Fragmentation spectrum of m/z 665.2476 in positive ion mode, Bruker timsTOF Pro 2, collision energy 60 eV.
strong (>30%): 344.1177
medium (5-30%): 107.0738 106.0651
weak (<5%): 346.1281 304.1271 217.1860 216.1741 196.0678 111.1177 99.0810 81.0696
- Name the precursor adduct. [2M+Na]+
- Proposed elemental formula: C16H17F2N3O2
- Report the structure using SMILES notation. CC1(C)CCC(C(=O)Nc2cc(-c3cccc(F)c3F)n[nH]2)O1
